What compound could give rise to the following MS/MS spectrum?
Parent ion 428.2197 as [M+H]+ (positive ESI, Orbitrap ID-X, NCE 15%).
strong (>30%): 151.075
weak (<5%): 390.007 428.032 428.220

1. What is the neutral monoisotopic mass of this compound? 427.2107
2. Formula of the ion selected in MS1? C23H30N3O5+
3. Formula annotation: C23H29N3O5
4. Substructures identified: lactam; methoxy; urea; benzene ring
5. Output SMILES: CCOc1ccc(N2CC(CNC(=O)NCc3ccc(OC)c(OC)c3)CC2=O)cc1
